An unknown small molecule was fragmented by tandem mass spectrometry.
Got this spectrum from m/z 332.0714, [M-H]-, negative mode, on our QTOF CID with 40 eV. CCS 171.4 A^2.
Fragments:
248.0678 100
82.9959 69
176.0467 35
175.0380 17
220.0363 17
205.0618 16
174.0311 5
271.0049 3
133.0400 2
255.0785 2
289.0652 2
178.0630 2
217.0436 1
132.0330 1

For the [M-H]- case the neutral comes to 332.0714 + 1.0073 = 333.0787 Da.
Taking C15H15N3O4S from the 75 candidates at 10 ppm (+1.0 ppm error, RDBE 10).
Explained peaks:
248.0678 C11H10N3O4-, loss of C4H4S
220.0363 C9H6N3O4-, loss of C6H8S
205.0618 C10H9N2O3-, loss of C5H5NOS
176.0467 C8H6N3O2-, loss of C7H8O2S
174.0311 C8H4N3O2-, loss of C7H10O2S
82.9959 C4H3S-, loss of C11H11N3O4
Top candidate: ethyl 7-methyl-2,4-dioxo-5-(thiophen-2-yl)-1H,2H,3H,4H,5H,8H-pyrido[2,3-d]pyrimidine-6-carboxylate, C15H15N3O4S, SMILES CCOC(=O)C1=C(C)Nc2[nH]c(=O)[nH]c(=O)c2C1c1cccs1
